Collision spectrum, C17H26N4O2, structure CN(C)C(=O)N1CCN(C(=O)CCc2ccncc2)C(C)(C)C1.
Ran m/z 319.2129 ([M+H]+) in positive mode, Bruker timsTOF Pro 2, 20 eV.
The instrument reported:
mz: 98.097 111.057 134.061 141.103 186.161 230.168 319.215
relative abundance: 9 5 8 18 33 34 100
ion: [C6H12N+] [C5H7N2O+] [C8H8NO+] [C7H13N2O+] [C9H20N3O+] [C14H20N3+] [C17H27N4O2+]
